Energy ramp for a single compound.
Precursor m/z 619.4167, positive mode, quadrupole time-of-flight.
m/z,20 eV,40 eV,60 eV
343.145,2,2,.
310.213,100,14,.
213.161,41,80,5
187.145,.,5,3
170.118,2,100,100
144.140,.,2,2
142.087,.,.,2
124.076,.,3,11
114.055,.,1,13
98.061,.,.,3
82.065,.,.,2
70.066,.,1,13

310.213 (C16H28N3O3+) rules the low-energy spectrum, and 170.118 (C9H16NO2+) rules the high-energy one.
{"adduct": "[2M+H]+", "fragments": "310.213 C16H28N3O3+, 213.161 C11H21N2O2+, 170.118 C9H16NO2+, 124.076 C7H10NO+, 114.055 C5H8NO2+, 70.066 C4H8N+", "formula": "C16H27N3O3", "smiles": "Cc1noc(C)c1C(C)NC(=O)N1CCC(OCC(C)C)C1"}
